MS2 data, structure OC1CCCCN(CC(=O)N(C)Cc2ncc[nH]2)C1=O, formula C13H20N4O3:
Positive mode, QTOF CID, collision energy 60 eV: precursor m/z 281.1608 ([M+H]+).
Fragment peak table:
High, > 30 %: m/z 70.066, 81.046, 85.066, 114.092
Mid, 5–30 %: m/z 67.055, 69.046, 96.081
Low, ≤ 5 %: m/z 86.097
CCS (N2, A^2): 161.4
